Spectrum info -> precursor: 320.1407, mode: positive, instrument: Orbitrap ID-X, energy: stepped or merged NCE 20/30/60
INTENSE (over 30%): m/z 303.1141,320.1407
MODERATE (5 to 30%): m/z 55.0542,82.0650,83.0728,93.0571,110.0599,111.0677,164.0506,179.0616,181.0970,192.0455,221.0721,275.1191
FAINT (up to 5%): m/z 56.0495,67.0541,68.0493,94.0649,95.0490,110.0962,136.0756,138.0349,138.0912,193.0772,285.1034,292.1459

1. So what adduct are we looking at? [M+H]+
2. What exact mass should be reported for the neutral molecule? 319.1332
3. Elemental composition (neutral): C16H18FN3O3
4. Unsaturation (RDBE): 9
5. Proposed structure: NC(=O)C1CCN(C2CC(=O)N(c3cccc(F)c3)C2=O)CC1
6. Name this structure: 1-[1-(3-fluorophenyl)-2,5-dioxopyrrolidin-3-yl]piperidine-4-carboxamide
